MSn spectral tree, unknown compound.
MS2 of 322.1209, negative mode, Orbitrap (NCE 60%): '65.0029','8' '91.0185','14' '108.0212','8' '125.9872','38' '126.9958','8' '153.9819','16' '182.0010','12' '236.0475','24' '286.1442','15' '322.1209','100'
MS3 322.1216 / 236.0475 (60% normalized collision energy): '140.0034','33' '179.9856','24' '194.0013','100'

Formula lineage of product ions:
C17H21ClNO3-, minus C5H10O gives C12H11ClNO2-
{"adduct": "[M-H]-", "formula": "C17H22ClNO3", "smiles": "O=C(c1ccc(O)c(Cl)c1)N1CCC(C2CCOCC2)CC1"}
